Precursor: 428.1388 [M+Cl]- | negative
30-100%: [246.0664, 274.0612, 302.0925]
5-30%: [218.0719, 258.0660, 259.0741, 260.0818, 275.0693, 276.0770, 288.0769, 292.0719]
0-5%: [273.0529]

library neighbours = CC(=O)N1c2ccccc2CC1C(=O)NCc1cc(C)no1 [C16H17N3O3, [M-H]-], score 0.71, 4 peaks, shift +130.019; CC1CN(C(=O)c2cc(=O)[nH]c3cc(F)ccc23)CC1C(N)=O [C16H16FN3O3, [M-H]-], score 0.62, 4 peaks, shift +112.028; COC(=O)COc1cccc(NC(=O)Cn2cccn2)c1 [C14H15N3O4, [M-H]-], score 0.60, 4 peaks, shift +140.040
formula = C22H23N3O4
fragments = 302.0925 C18H12N3O2-, 288.0769 C17H10N3O2-, 276.0770 C16H10N3O2-, 274.0612 C16H8N3O2-, 246.0664 C15H8N3O-
class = Organoheterocyclic compounds > Diazanaphthalenes > Benzodiazines
groups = methoxy; aniline nitrogen; benzene ring; pyrimidine; alkyne
name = Erlotinib
smiles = C#Cc1cccc(Nc2ncnc3cc(OCCOC)c(OCCOC)cc23)c1
instrument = Orbitrap ID-X
collision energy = NCE 60%
